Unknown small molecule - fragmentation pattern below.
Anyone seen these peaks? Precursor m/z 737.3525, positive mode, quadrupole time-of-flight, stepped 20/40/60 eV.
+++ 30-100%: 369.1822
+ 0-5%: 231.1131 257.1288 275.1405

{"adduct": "[2M+H]+", "formula": "C21H24N2O4", "smiles": "O=C1OCCN1c1cccc2c1CCN(CC(O)COc1ccccc1)C2", "name": "3-[2-(2-hydroxy-3-phenoxypropyl)-1,2,3,4-tetrahydroisoquinolin-5-yl]-1,3-oxazolidin-2-one"}
